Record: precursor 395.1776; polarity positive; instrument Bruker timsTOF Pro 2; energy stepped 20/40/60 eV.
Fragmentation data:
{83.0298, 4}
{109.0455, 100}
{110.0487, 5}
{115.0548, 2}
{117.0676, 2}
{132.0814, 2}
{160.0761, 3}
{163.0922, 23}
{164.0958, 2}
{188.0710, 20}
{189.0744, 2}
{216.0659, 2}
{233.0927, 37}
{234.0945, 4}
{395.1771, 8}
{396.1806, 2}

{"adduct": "[M+H]+", "formula": "C23H23FN2O3", "smiles": "COc1cccc2c(=O)c(C)c(C(=O)NC(c3ccc(F)cc3)C3CCC3)[nH]c12", "name": "N-[cyclobutyl(4-fluorophenyl)methyl]-8-methoxy-3-methyl-4-oxo-1,4-dihydroquinoline-2-carboxamide"}
